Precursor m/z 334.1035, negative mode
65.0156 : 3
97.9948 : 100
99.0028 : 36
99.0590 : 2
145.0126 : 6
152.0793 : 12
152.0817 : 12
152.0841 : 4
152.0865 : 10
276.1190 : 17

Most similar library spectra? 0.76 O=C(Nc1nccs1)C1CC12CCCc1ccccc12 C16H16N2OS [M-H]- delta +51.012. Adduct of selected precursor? [M-H]-. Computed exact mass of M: 335.1104. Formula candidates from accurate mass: C16H18FN3O2S (+1.2 ppm), C21H15F2NO (-4.2 ppm), C13H16F3N3O4 (+4.4 ppm), C10H17N5O8 (+9.1 ppm), C8H19F2N5O5S (+9.8 ppm); 68 CHNOPSFCl formulas within 10 ppm. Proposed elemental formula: C16H18FN3O2S. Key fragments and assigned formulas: 99.0028 C3H3N2S-; 97.9948 C3H2N2S-. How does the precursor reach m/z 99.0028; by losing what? C13H14FNO2. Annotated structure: CC(C(=O)Nc1nccs1)N1CCOC(c2ccc(F)cc2)C1. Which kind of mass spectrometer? Bruker timsTOF Pro 2. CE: 60 eV. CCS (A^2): 179.2.
